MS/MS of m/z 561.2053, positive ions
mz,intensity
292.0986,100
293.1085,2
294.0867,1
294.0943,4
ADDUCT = [2M+Na]+
FORMULA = C13H19NO3S
FRAGMENTS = 292.0986 C13H19NNaO3S+
INSTRUMENT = Bruker timsTOF Pro 2
COLLISION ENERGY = 20 eV
CCS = 238.7
